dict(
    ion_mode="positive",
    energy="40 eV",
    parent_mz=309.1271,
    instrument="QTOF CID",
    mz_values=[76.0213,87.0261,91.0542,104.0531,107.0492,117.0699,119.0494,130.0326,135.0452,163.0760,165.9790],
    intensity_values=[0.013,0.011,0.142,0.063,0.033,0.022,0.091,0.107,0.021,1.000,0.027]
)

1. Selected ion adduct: [M+H]+
2. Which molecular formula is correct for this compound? C15H20N2O3S
3. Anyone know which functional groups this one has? urea, thioether, benzene ring
4. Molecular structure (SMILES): c1(C(C)NC(=O)N2CCSCC2)ccc2c(c1)OCCO2
5. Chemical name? N-[1-(2,3-dihydro-1,4-benzodioxin-6-yl)ethyl]thiomorpholine-4-carboxamide
